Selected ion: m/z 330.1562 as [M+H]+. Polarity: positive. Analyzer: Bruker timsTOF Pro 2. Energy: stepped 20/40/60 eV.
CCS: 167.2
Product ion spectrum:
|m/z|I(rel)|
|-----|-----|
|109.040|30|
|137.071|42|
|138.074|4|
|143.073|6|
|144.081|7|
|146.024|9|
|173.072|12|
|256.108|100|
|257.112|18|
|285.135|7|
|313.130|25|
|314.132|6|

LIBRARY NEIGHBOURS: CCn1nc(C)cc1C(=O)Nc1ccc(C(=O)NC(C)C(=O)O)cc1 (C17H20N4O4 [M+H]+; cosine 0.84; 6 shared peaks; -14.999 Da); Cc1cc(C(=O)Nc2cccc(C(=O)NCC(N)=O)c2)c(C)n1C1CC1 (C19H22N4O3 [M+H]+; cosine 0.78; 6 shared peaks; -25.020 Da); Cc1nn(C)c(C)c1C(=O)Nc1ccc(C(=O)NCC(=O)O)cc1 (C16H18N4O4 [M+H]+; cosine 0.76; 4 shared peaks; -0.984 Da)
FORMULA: C16H19N5O3
FRAGMENTS: 313.130 C16H17N4O3+; 256.108 C14H14N3O2+; 146.024 C8H4NO2+; 137.071 C7H9N2O+; 109.040 C5H5N2O+
GROUPS: amide, benzene ring, pyrazole
SMILES: CCn1nc(C)cc1C(=O)Nc1cccc(C(=O)NCC(N)=O)c1
NAME: N-{3-[(carbamoylmethyl)carbamoyl]phenyl}-1-ethyl-3-methyl-1H-pyrazole-5-carboxamide
